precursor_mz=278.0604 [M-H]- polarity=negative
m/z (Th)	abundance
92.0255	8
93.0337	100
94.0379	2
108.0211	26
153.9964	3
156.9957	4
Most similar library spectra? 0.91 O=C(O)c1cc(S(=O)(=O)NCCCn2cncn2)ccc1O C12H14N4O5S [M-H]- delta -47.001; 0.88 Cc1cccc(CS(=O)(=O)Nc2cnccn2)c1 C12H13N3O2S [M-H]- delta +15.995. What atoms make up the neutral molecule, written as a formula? C12H13N3O3S. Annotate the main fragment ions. 156.9957 C6H5O3S-, 93.0337 C6H5O-. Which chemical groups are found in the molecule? phenol, sulfonamide, benzene ring, pyrazole. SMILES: O=S(=O)(c1ccccc1O)N1CC(c2cc[nH]n2)C1. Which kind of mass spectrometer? Bruker timsTOF Pro 2. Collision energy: 60 eV. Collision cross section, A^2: 155.3.
